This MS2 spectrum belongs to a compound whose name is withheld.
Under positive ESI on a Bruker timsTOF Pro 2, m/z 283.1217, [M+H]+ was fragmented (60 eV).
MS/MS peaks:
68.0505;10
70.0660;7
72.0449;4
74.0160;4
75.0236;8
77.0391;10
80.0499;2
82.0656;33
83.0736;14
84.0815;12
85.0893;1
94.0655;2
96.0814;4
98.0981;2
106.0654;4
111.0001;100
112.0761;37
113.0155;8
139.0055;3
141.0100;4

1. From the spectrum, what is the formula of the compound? C14H19ClN2O2
2. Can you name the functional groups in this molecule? amide; secondary amine; benzene ring; pyrrolidine; aryl chloride
3. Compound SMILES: CNCC1CCN(C(=O)COc2ccc(Cl)cc2)C1
4. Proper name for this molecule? 2-(4-chlorophenoxy)-1-{3-[(methylamino)methyl]pyrrolidin-1-yl}ethan-1-one
